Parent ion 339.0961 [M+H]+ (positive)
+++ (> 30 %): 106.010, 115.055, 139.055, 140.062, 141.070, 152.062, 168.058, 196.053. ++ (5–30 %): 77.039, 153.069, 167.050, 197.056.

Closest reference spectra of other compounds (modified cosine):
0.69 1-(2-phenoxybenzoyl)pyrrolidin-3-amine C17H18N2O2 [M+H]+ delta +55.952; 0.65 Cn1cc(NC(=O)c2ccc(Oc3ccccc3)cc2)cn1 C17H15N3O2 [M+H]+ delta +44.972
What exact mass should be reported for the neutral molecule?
338.0878
Formula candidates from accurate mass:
C18H17ClF2O2 (+0.9 ppm), C12H19ClN2O7 (+2.2 ppm), C16H13F3N2O3 (+2.9 ppm), C9H21F2N2O5PS (+3.4 ppm); 99 CHNOPSFCl formulas within 10 ppm
Determine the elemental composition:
C16H13F3N2O3
Indicative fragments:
77.039 = phenyl
What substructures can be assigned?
amide, benzene ring, trifluoromethyl
Structure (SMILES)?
NC(=O)c1ccc(Oc2ccc(C(=O)NCC(F)(F)F)cc2)cc1
Compound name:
4-{4-[(2,2,2-trifluoroethyl)carbamoyl]phenoxy}benzamide
MS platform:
Bruker timsTOF Pro 2
Energy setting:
60 eV
CCS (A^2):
189.1
